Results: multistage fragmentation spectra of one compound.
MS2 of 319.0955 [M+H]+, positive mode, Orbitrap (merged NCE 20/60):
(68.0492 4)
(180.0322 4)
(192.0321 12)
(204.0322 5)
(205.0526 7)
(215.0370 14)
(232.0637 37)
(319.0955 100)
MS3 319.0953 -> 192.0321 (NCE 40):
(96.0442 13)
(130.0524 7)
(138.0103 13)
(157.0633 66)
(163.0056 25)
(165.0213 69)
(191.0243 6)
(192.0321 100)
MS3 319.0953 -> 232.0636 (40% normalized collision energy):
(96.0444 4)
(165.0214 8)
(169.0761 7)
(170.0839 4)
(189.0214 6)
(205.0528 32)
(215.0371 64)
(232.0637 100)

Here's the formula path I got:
C15H16ClN4O2+ -(C6H9NO2)-> C9H7ClN3+
C15H16ClN4O2+ -(C3H5NO2)-> C12H11ClN3+
Q: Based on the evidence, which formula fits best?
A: C15H15ClN4O2
Q: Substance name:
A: 3-[1-(6-Chloroquinazolin-4-yl)pyrrolidin-3-yl]-1,3-oxazolidin-2-one
Q: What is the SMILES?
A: O=C1OCCN1C1CCN(c2ncnc3ccc(Cl)cc23)C1
